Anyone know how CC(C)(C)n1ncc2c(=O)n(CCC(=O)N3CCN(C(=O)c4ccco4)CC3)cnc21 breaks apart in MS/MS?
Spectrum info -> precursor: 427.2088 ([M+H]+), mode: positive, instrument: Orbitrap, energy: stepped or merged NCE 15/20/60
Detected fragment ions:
55.0176 | 45 (C3H3O+); 95.0124 | 24 (C5H3O2+); 113.0705 | 2 (C5H9N2O+); 137.0455 | 46 (C5H5N4O+); 138.0546 | 10 (C7H8NO2+); 164.0704 | 6 (C9H10NO2+); 181.0970 | 26 (C9H13N2O2+); 191.0563 | 41 (C8H7N4O2+); 193.1083 | 3 (C9H13N4O+); 235.1079 | 10 (C12H15N2O3+); 247.1190 | 27 (C12H15N4O2+); 371.1459 | 100 (C17H19N6O4+); 427.2082 | 23 (C21H27N6O4+)
